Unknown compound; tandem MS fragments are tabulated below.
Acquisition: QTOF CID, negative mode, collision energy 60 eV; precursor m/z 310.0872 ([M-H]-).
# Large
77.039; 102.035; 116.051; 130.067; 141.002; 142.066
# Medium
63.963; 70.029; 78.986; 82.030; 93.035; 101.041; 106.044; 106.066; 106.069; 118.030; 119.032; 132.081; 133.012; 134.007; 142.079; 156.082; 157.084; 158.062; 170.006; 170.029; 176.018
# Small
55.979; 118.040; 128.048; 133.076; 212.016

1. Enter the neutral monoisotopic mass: 311.0940
2. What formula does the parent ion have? C13H16N3O4S-
3. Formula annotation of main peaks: 142.066 C10H8N-, 141.002 C6H5O2S-, 116.051 C8H6N-, 102.035 C7H4N-, 77.039 C6H5-
4. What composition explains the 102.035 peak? C7H4N-
5. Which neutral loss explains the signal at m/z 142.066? C3H8N2O4S
6. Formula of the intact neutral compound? C13H17N3O4S
7. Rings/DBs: 7
8. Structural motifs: amide; imide; sulfone; tertiary amine; urea; benzene ring
9. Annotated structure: NC(=O)NC(=O)CCN1CCS(=O)(=O)c2ccccc2C1
